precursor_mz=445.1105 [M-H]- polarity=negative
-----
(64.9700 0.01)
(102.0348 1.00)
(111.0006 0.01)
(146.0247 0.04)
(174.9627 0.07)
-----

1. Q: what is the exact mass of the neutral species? 446.1179
2. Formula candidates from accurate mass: C21H23ClN4O3S (-0.4 ppm), C18H17F2N8O2P (-0.5 ppm), C20H15FN10S (-1.8 ppm); 158 CHNOPSFCl formulas within 5 ppm
3. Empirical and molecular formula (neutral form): C21H23ClN4O3S
4. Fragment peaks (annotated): 174.9627 C6H4ClO2S-
5. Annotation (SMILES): O=c1c2ccccc2c(CNS(=O)(=O)c2cccc(Cl)c2)nn1CCN1CCCC1
6. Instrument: Orbitrap ID-X
7. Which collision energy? 60% (normalized)
